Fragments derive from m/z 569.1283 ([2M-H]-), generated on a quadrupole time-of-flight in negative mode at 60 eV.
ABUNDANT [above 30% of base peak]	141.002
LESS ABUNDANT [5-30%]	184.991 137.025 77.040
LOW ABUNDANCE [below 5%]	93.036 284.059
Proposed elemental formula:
C12H15NO5S
SMILES:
CCC1(O)CN(S(=O)(=O)c2ccc(C(=O)O)cc2)C1
